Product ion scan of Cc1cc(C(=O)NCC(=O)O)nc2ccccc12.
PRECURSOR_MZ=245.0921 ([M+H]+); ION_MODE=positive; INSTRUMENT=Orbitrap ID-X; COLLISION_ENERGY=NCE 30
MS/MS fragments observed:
  142.0653 : 4 C10H8N+
  160.0757 : 100
  188.0708 : 19
  199.0868 : 20 C12H11N2O+
  245.0921 : 6 C13H13N2O3+
